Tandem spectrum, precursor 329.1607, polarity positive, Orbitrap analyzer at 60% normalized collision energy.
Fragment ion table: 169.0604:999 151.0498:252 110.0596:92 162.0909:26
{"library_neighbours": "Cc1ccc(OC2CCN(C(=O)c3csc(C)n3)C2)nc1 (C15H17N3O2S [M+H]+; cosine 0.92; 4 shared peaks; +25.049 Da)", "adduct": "[M+H]+", "neutral_mass": "328.1535", "candidate_formulas": "C17H20N4O3 (-0.4 ppm), C14H24ClF3N2O (+1.5 ppm), C12H23F3N4OS (-3.2 ppm), C12H29ClN4S2 (+3.7 ppm); 23 CHNOPSFCl formulas within 5 ppm", "formula": "C17H20N4O3", "groups": "amide, pyridine, pyrrolidine, pyrazole", "smiles": "Cc1cccc(OC2CCN(C(=O)c3cc4n(n3)CCCO4)C2)n1"}
